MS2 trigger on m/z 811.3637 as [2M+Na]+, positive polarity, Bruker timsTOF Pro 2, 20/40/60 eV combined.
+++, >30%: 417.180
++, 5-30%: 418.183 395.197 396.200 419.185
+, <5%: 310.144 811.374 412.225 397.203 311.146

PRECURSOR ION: C46H52N4NaO8+
FRAGMENTS: 417.180 C23H26N2NaO4+, 310.144 C19H20NO3+
FORMULA: C23H26N2O4
GROUPS: amide, lactam, benzene ring
NAME: 4-[(oxolan-2-yl)methoxy]-N-{3-[(2-oxopyrrolidin-1-yl)methyl]phenyl}benzamide
SMILES: O=C(Nc1cccc(CN2CCCC2=O)c1)c1ccc(OCC2CCCO2)cc1
